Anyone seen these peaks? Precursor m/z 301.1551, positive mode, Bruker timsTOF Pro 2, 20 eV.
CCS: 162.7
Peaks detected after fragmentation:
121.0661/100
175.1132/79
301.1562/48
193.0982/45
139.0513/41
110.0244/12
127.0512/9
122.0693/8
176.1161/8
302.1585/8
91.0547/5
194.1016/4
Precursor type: [M+H]+
Give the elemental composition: C17H20N2O3
Give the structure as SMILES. COc1ccccc1CC1CCCN1C(=O)c1cc(C)no1
Identify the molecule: 5-{2-[(2-methoxyphenyl)methyl]pyrrolidine-1-carbonyl}-3-methyl-1,2-oxazole
